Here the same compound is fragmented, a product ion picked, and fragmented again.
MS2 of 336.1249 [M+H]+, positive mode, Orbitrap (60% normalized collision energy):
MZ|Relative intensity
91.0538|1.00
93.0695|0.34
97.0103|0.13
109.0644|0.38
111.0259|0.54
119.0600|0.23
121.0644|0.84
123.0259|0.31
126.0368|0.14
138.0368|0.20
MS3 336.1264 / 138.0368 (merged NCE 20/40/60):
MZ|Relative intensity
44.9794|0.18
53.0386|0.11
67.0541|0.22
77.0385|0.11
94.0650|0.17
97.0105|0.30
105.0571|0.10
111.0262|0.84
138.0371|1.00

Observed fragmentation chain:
C17H22NO4S+, minus C10H14O4 gives C7H8NS+
Anyone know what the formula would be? C17H21NO4S. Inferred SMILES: Cc1ccccc1OCC(=O)NCC(OCCO)c1ccsc1.
